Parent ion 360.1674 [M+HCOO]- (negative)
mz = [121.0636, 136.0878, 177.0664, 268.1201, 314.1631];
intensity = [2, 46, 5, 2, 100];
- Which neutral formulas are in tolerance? C12H26FNO7 (-0.4 ppm), C16H21N5O2 (-1.0 ppm), C11H22ClN9 (+1.7 ppm), C8H23ClFN9O (-2.0 ppm), C9H26N5O5P (+6.5 ppm); 22 CHNOPSFCl formulas within 10 ppm
- Neutral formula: C16H21N5O2
- Parent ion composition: C17H22N5O4-
- Fragment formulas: 314.1631 C16H20N5O2-; 177.0664 C9H9N2O2-; 136.0878 C7H10N3-
- Functional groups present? urea, pyridine
- Assigned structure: CCOc1ncccc1CNC(=O)Nc1ccc(N(C)C)nc1
- Instrument: Bruker timsTOF Pro 2
- Collision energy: 20 eV
- Collision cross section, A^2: 197.3
